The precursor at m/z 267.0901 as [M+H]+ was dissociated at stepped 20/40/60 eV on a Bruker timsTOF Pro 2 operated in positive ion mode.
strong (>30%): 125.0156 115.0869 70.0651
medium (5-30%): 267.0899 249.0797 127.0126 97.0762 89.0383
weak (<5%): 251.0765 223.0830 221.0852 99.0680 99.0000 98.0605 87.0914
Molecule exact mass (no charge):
266.0822
What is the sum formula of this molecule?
C13H15ClN2O2
Informative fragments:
125.0156 = chlorobenzyl
Molecular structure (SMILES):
O=C(Cc1cccc(Cl)c1)NC1CCCNC1=O
